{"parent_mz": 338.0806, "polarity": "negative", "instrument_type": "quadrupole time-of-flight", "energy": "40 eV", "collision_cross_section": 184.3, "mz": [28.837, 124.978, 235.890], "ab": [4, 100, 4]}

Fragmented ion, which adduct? [M-H]-
Which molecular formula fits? C16H18ClNO5
Tentative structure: O=C(O)CCC1CCCCN1C(=O)c1cc(Cl)c2c(c1)OCO2
